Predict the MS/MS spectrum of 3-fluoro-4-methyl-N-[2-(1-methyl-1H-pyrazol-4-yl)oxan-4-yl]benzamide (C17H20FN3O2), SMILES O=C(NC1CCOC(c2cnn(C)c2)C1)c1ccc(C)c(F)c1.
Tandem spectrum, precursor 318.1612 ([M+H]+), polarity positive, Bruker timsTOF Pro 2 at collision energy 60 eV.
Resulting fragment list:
- +++ [> 30 %]: 109.0452 [C7H6F+],137.0410 [C8H6FO+]
- ++ [5–30 %]: 77.0392,83.0297,83.0498 [C5H7O+],94.0658,95.0615,121.0765 [C7H9N2+]
Collision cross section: 185.7
